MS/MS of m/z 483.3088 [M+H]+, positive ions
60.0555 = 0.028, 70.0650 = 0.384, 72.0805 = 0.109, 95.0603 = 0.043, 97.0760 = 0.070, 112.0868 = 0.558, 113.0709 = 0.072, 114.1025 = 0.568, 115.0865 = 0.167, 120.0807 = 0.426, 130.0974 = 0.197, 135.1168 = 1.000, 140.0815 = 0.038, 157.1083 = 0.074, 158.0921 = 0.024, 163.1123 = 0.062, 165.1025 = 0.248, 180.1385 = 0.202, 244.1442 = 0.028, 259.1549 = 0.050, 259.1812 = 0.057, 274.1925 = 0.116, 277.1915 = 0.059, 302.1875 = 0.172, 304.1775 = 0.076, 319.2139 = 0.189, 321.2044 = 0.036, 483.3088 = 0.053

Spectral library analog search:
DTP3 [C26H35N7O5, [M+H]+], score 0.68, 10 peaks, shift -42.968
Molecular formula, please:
C26H38N6O3
What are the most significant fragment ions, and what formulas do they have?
319.2139 C17H27N4O2+; 180.1385 C11H18NO+; 165.1025 C9H13N2O+; 135.1168 C10H15+; 120.0807 C8H10N+; 114.1025 C5H12N3+; 112.0868 C5H10N3+; 70.0650 C4H8N+
Unsaturation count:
11
Class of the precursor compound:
Organic acids and derivatives > Carboxylic acids and derivatives > Amino acids, peptides, and analogues
What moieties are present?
amide, guanidine, benzene ring
Resolved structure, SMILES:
C(=O)(NC(CCCN=C(N)N)C(=O)NC(Cc1ccccc1)C(N)=O)C12CC3CC(CC(C3)C1)C2
Instrument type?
Orbitrap ID-X
Which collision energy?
NCE 45
